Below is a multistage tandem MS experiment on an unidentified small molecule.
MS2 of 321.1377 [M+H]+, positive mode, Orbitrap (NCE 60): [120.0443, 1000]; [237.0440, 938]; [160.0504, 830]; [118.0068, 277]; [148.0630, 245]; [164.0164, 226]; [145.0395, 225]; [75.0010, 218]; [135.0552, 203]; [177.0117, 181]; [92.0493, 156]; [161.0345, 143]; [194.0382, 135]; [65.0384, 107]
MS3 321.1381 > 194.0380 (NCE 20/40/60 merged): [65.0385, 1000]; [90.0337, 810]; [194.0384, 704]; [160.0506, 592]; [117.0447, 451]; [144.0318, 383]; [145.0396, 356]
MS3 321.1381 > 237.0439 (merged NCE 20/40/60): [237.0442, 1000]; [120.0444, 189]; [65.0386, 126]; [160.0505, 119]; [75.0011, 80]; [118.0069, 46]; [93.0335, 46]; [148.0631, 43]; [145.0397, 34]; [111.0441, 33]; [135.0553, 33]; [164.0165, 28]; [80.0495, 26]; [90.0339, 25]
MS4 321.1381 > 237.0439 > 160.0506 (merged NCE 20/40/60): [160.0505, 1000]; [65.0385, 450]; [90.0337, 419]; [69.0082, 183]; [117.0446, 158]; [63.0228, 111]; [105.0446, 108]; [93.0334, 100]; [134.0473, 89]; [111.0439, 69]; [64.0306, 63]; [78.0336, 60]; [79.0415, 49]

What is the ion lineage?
C15H21N4O2S+ -(C6H12)-> C9H9N4O2S+
Empirical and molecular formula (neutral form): C15H20N4O2S
Resolved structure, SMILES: CCCSc1n[nH]c(=O)nc1Nc1ccccc1OC(C)C
